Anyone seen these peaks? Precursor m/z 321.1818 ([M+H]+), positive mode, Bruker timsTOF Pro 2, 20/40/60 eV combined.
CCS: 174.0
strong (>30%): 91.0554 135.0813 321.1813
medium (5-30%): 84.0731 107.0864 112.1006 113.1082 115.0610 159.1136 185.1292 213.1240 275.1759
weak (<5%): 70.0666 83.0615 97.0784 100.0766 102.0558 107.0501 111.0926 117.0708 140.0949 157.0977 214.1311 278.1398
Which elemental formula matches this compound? C17H24N2O4. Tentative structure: Cc1ccccc1OC(C)C(=O)N1CCN(C(C)C(=O)O)CC1.
